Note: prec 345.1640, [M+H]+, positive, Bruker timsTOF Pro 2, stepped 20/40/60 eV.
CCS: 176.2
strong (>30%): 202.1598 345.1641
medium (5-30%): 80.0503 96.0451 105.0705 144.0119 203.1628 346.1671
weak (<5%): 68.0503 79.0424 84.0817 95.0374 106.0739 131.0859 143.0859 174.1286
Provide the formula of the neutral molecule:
C19H24N2O2S
Putative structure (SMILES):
Cc1ccc(CCC2CCN(S(=O)(=O)c3cccnc3)CC2)cc1
